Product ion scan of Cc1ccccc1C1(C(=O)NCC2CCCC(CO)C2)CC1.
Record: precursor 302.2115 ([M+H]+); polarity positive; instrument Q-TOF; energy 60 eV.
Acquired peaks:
131.0862 : 27 "C10H11+"
129.0705 : 13 "C10H9+"
128.0619 : 5 "C10H8+"
127.0539 : 2 "C10H7+"
116.0624 : 27 "C9H8+"
115.0545 : 15 "C9H7+"
105.0700 : 9 "C8H9+"
103.0546 : 4 "C8H7+"
91.0546 : 100 "C7H7+"
81.0702 : 5 "C6H9+"
79.0546 : 6 "C6H7+"
77.0389 : 3 "C6H5+"
67.0544 : 7 "C5H7+"
65.0388 : 2 "C5H5+"
